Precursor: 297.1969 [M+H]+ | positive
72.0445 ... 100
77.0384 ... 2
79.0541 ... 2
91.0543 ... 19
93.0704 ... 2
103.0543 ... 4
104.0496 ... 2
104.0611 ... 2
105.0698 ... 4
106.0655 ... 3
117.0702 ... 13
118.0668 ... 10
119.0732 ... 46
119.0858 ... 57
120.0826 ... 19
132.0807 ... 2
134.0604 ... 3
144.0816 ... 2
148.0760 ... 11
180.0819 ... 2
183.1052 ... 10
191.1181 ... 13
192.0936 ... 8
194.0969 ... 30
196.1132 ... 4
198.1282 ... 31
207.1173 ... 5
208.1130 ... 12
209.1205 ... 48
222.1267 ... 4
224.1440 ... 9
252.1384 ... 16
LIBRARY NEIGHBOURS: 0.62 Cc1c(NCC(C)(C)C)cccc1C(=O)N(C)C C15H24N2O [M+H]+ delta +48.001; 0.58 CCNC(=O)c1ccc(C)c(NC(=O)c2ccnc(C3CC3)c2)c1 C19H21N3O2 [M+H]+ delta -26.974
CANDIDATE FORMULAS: C19H24N2O (+2.6 ppm), C17H29O2P (-3.0 ppm), C9H22F2N8O (+3.9 ppm), C15H30ClFO2 (-7.5 ppm), C12H21FN8 (+7.8 ppm); 15 CHNOPSFCl formulas within 10 ppm
FORMULA: C19H24N2O
PRECURSOR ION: C19H25N2O+
GROUPS: amide; aniline nitrogen; benzene ring
SMILES: Cc1ccc(CCNc2cc(C(=O)N(C)C)ccc2C)cc1
NAME: N,N,4-trimethyl-3-{[2-(4-methylphenyl)ethyl]amino}benzamide
INSTRUMENT: Bruker timsTOF Pro 2
COLLISION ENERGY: 40 eV
CCS: 168.4
